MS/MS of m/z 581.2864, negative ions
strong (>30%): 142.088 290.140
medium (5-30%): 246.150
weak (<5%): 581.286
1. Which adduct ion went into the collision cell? [2M-H]-
2. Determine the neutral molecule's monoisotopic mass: 291.1471
3. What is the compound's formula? C16H21NO4
4. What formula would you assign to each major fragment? 290.140 C16H20NO4-, 246.150 C15H20NO2-, 142.088 C7H12NO2-
5. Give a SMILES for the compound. CC1(C(=O)NCc2ccc(CC(=O)O)cc2)CCOCC1
6. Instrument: Bruker timsTOF Pro 2
7. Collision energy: stepped 20/40/60 eV
8. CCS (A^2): 241.2
